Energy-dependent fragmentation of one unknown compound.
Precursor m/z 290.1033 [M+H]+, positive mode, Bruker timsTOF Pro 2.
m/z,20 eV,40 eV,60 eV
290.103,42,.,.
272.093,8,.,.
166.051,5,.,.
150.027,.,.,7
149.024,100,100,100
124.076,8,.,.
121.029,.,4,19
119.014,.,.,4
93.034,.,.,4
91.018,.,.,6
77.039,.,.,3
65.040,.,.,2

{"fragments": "149.024 C8H5O3+, 121.029 C7H5O2+", "formula": "C15H15NO5", "smiles": "O=C(O)C1CC2CCC1N2C(=O)c1cccc2c1OCO2"}
